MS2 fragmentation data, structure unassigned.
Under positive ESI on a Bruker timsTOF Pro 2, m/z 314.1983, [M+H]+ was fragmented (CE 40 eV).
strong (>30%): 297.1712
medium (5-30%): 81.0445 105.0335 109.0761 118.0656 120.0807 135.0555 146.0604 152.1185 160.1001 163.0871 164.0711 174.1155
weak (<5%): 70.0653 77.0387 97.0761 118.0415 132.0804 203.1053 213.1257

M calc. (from [M+H]+): 314.1983 - 1.0073 = 313.1910 Da
Searched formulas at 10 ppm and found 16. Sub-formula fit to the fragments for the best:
C14H24FN5O2 -1.2 ppm, 90%
C17H23N5O +2.4 ppm, 97%
C15H28N3O2P -2.8 ppm, 90%
Selected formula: C17H23N5O (error +2.4 ppm, RDBE 9).
Fragments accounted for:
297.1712 C17H21N4O+, loss of ammonia (H3N)
163.0871 C9H11N2O+, loss of C8H13N3
152.1185 C8H14N3+, loss of C9H10N2O
146.0604 C9H8NO+, loss of C8H16N4
120.0807 C8H10N+, loss of C9H14N4O
105.0335 C7H5O+, loss of C10H19N5; benzoyl
81.0445 C4H5N2+, loss of C13H19N3O
Substructure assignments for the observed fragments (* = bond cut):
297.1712 *C(=O)c1ccc(N2CCN(CCCc3cn[nH]c3)CC2)cc1
105.0335 *C(=O)c1ccc(*)cc1
81.0445 *Cc1cn[nH]c1
The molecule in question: 4-{4-[3-(1H-pyrazol-4-yl)propyl]piperazin-1-yl}benzamide (C17H23N5O), SMILES NC(=O)c1ccc(N2CCN(CCCc3cn[nH]c3)CC2)cc1.
